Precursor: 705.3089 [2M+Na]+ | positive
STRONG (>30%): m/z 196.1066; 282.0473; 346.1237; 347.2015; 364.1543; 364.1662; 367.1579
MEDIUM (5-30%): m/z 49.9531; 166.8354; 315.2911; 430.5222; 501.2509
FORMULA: C16H19N7O2
SMILES: Cc1nnc(C2CN(Cc3nnnn3-c3ccccc3)CC(C)O2)o1
INSTRUMENT: Bruker timsTOF Pro 2
COLLISION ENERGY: stepped 20/40/60 eV
CCS: 248.1
